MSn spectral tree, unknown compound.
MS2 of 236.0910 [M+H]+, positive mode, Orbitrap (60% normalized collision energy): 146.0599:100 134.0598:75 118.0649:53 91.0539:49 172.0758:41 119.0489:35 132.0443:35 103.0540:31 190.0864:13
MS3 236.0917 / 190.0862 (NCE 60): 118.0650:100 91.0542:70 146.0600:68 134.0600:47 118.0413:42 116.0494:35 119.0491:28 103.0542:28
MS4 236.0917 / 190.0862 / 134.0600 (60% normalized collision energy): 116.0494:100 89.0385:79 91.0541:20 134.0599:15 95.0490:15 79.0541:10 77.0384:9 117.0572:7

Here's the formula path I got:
C12H14NO4+, minus CH2O2 gives C11H12NO2+, minus C3H4O gives C8H8NO+
Formula	C12H13NO4
Smiles	CC(O)(CN1Cc2ccccc2C1=O)C(=O)O
